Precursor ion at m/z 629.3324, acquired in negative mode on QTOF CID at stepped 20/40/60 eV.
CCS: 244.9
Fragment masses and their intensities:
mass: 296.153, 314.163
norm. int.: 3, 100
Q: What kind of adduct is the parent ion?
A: [2M-H]-
Q: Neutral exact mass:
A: 315.1695
Q: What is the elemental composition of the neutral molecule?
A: C16H21N5O2
Q: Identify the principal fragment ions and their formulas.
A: 314.163 C16H20N5O2-
Q: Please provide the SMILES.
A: O=C(CC1CN(C)CC1O)NCc1cccc(-c2nnc[nH]2)c1
